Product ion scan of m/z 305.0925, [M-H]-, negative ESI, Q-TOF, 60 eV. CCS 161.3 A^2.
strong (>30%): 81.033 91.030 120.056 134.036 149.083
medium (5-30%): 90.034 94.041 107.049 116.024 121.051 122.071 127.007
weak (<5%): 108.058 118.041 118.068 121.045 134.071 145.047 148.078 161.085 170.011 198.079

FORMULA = C13H15ClN6O
SMILES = NC(=O)c1cnc(N2CCCC(c3nnc[nH]3)C2)c(Cl)c1
